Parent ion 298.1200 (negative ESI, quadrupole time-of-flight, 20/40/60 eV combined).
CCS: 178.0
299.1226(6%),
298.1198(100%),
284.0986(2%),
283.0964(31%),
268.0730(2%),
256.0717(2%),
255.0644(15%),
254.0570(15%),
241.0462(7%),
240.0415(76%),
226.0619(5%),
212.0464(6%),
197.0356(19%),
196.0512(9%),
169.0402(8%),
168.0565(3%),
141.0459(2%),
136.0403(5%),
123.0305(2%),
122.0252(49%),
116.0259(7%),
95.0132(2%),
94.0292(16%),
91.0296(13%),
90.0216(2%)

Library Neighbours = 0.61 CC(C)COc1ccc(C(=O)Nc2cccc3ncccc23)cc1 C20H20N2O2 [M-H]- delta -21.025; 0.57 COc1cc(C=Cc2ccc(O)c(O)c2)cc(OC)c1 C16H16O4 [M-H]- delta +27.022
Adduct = [M-H]-
Formula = C16H17N3O3
Groups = amide; methoxy; nitrile; benzene ring
Smiles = COc1ccc(NC(=O)c2cc(C#N)c[nH]2)cc1OC(C)C
